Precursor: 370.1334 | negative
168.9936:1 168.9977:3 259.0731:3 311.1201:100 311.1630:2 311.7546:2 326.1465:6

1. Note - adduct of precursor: [M-H]-
2. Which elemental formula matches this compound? C17H25NO6S
3. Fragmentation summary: 311.1201 C15H21NO4S-; 168.9977 C7H5O3S-
4. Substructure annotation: carboxylic acid, methoxy, sulfonamide, benzene ring
5. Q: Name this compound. 2-{4-methoxy-3-[(4-methoxycyclohexyl)(methyl)sulfamoyl]phenyl}acetic acid
6. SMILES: C1CC(OC)CCC1N(C)S(=O)(=O)c1cc(CC(=O)O)ccc1OC
7. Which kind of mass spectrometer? Bruker timsTOF Pro 2
8. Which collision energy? 20 eV
9. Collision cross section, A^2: 195.3
